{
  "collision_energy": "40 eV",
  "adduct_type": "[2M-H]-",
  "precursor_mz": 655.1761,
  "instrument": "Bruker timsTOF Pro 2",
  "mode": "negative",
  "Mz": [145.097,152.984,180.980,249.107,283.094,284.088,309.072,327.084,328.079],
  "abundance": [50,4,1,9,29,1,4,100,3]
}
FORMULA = C14H20N2O3S2
PRECURSOR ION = C28H39N4O6S4-
GROUPS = carboxylic acid; amide; tertiary amine; thioether; thiophene
SMILES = CN(C)CCN(CC(=O)O)C(=O)C1SCCc2sccc21
